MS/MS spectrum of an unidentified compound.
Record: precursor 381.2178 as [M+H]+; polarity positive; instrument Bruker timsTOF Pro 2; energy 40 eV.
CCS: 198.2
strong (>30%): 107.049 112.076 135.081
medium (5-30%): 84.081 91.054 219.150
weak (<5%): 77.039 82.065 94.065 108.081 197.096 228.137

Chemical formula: C23H28N2O3
Putative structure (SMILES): CCOc1ccc(CC(=O)N2CCC(C(=O)NCc3ccccc3)CC2)cc1
